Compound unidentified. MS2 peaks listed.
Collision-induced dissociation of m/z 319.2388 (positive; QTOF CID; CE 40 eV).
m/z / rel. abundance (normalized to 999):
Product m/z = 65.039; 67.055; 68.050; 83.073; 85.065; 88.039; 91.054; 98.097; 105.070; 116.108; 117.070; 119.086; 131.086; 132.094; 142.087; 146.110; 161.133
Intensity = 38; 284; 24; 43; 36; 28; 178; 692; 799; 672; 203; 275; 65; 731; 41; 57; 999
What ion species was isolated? [M+H]+
Mass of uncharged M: 318.2307
The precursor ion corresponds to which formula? C19H31N2O2+
Base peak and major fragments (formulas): 161.133 C12H17+; 132.094 C10H12+; 98.097 C6H12N+
Note: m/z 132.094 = C10H12+
From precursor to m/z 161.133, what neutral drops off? C7H14N2O2
Diagnostic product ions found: 91.054 = benzyl/tropylium
Best-fit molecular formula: C19H30N2O2
Degree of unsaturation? 6
Detected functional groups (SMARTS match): alcohol; urea; benzene ring
Any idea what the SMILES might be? CCC(C)(C)c1ccc(CNC(=O)N(C)CC2CC(O)C2)cc1
